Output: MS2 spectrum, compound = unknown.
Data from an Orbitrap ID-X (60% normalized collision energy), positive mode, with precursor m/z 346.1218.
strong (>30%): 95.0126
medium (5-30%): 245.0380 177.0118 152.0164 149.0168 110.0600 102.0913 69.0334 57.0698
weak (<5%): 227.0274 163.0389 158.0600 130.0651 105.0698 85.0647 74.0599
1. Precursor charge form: [M+H]+
2. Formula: C17H19N3O3S
3. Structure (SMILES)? CCCCC(=O)NC(=S)Nc1cccc(NC(=O)c2ccco2)c1
